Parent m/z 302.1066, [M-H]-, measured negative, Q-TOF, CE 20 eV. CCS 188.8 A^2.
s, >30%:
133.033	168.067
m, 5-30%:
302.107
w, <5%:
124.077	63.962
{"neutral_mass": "303.1140", "candidate_formulas": "C13H21NO5S (-0.6 ppm), C9H17F4N5S (-0.7 ppm), C11H18ClF4N3 (+4.4 ppm), C17H13N5O (+6.2 ppm); 37 CHNOPSFCl formulas within 10 ppm", "formula": "C13H21NO5S", "fragments": "168.067 C8H10NO3-; 133.033 C5H9O2S-", "groups": "carboxylic acid; amide; sulfone; pyrrolidine", "smiles": "O=C(O)C1CCN(C(=O)CCS(=O)(=O)C2CCCC2)C1"}
